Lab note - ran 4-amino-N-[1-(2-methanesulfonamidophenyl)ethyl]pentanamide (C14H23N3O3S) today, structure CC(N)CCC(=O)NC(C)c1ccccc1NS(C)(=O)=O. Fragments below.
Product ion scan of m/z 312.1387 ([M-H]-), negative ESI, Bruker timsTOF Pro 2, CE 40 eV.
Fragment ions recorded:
strong (>30%): 98.0606 115.0883 196.0432 213.0698
medium (5-30%): 76.9697 78.9853 116.0513 118.0667 170.0286 312.1370
weak (<5%): 63.9612 92.0501 135.0928
CCS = 171.8
